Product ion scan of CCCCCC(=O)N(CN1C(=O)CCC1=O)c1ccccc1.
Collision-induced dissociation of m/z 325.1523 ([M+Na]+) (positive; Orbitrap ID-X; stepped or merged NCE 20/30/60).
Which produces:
> 30 %:
325.1528 [C17H22N2NaO3+]
5–30 %:
106.0648 [C7H8N+], 122.0209 [C4H5NNaO2+]
≤ 5 %:
220.0946 [C10H15NNaO3+]
